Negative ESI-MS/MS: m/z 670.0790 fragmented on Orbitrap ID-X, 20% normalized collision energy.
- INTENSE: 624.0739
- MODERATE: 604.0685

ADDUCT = [M+HCOO]-
FORMULA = C26H17ClF9N3O3
FRAGMENTS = 624.0739 C26H16ClF9N3O3-
SMILES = O=C(CNC(=O)c1ccc(C2=NOC(c3cc(Cl)cc(C(F)(F)F)c3)(C(F)(F)F)C2)c2ccccc12)NCC(F)(F)F
NAME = Afoxolaner
